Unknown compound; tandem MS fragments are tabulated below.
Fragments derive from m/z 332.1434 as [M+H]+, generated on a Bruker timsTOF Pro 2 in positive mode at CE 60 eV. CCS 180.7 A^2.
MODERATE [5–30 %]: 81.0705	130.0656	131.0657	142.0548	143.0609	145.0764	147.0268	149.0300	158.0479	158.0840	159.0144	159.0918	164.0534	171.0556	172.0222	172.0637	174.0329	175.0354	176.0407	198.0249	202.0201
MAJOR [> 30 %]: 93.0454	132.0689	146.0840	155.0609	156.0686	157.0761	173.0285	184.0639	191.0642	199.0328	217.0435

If [M+H]+ is correct, the neutral compound is 332.1434 - 1.0073 = 331.1361 Da.
Q: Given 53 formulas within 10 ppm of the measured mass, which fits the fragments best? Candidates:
C8H23FN7O2PS +1.7 ppm, 74%
C17H21N3O2S +2.0 ppm, 90%
C10H18FN9OS +6.7 ppm, 88%
Preferred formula C17H21N3O2S -- +2.0 ppm, RDBE 9, strongest fragment support.
Given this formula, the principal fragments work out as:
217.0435 C11H9N2OS+, loss of C6H13NO
202.0201 C10H6N2OS+, loss of C7H16NO
199.0328 C11H7N2S+, loss of C6H15NO2
191.0642 C10H11N2S+, loss of C7H11NO2
184.0639 C11H8N2O+, loss of C6H14NOS
173.0285 C10H7NS+, loss of C7H15N2O2
93.0454 C5H5N2+, loss of C12H17NO2S
Fragment-to-structure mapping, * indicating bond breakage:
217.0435 *C(=O)Nc1cccnc1-c1csc(C)c1
202.0201 *C(=O)Nc1cccnc1-c1csc(*)c1
191.0642 *Nc1cccnc1-c1csc(C)c1
173.0285 *c1cccnc1-c1csc(C)c1
What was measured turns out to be Cc1cc(-c2ncccc2NC(=O)NC2(CO)CCCC2)cs1, i.e. C17H21N3O2S.
